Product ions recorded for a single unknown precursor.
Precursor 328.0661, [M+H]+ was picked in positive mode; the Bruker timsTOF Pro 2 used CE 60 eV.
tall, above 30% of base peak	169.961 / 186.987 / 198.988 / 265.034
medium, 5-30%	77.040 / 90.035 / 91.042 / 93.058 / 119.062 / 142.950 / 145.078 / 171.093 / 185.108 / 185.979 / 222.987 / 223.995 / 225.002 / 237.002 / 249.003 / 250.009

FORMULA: C13H18BrN3O2
SMILES: Cc1ccnc(N2CCCC(O)(CC(N)=O)C2)c1Br
